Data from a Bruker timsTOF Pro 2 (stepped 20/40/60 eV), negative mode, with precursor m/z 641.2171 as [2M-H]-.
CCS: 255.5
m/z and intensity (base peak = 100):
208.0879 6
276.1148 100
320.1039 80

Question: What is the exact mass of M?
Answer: 321.1113
Question: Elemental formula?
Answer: C18H15N3O3
Question: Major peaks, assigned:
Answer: 320.1039 C18H14N3O3-, 276.1148 C17H14N3O-, 208.0879 C13H10N3-
Question: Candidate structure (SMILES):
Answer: C1CC1(C(=O)O)C(=O)Nc1cccc(-c2nc3ccccc3[nH]2)c1
